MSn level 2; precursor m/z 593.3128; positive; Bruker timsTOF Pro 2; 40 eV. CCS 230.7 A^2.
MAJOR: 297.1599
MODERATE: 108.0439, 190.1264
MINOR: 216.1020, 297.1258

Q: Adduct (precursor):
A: [2M+H]+
Q: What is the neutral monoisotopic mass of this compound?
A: 296.1525
Q: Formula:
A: C18H20N2O2
Q: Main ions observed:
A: 297.1599 C18H21N2O2+; 108.0439 C6H6NO+
Q: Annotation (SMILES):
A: Cc1[nH]ccc1C(=O)N1CCC2(CCc3ccccc3O2)C1
